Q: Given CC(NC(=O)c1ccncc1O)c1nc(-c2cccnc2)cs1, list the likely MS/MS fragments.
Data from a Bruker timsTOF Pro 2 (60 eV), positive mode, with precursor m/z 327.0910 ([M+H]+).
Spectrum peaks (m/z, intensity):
dominant (> 30 %): m/z 136.022, 163.033, 189.049
intermediate (5–30 %): m/z 78.035, 92.050, 109.011, 122.024, 190.047
